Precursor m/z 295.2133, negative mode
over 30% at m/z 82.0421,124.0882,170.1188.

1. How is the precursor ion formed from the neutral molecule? [M-H]-
2. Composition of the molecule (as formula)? C15H28N4O2
3. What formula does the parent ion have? C15H27N4O2-
4. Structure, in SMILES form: CCCC(O)(CCC)CNC(=O)Nc1ccnn1C(C)C
5. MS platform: Bruker timsTOF Pro 2
6. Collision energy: 20/40/60 eV combined
7. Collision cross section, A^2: 179.3
